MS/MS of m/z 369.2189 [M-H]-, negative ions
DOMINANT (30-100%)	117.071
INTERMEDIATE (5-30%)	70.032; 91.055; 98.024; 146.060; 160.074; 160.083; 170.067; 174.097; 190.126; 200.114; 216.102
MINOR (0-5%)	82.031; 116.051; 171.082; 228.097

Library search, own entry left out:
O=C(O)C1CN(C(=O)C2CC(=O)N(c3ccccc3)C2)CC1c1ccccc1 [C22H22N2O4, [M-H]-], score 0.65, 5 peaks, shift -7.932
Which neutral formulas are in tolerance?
C22H30N2O3 (+1.4 ppm), C22H30F4 (-5.9 ppm), C27H30O (-9.4 ppm), C12H34N8OS2 (-9.5 ppm); 43 CHNOPSFCl formulas within 10 ppm
Deduce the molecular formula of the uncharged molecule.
C22H30N2O3
Major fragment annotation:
216.102 C13H14NO2-, 171.082 C12H11O-, 160.074 C10H10NO-, 146.060 C9H8NO-, 117.071 C9H9-, 116.051 C8H6N-, 98.024 C4H4NO2-, 91.055 C7H7-
Which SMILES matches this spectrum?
C=CC(C)(C)C(=O)N1CCC(O)(CNC(=O)c2cccc3c2CCC3)CC1
Instrument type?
Bruker timsTOF Pro 2
Which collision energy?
60 eV
Collision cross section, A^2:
201.6
